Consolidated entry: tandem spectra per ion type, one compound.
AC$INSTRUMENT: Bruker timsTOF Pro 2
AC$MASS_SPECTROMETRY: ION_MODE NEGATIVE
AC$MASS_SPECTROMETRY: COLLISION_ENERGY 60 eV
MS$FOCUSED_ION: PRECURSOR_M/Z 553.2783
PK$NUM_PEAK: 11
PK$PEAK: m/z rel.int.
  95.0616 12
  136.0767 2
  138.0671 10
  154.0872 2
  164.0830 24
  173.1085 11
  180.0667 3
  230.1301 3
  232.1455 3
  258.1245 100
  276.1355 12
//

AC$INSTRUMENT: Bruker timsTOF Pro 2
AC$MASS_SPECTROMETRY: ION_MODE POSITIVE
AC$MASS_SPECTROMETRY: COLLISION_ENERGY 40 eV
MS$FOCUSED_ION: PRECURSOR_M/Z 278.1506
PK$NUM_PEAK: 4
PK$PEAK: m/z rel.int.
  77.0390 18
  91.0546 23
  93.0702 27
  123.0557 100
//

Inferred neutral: 277.1428 from 553.2783 as [2M-H]-; 277.1433 from 278.1506 as [M+H]+
1. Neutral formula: C14H19N3O3
2. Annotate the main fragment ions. from the [2M-H]- precursor, 276.1355 C14H18N3O3-, 258.1245 C14H16N3O2-, 164.0830 C8H10N3O-, 138.0671 C6H8N3O-, 95.0616 C5H7N2-
3. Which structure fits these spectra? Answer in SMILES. Cc1n[nH]c(C(=O)NC2CC3CC(C(=O)O)CC32)c1C
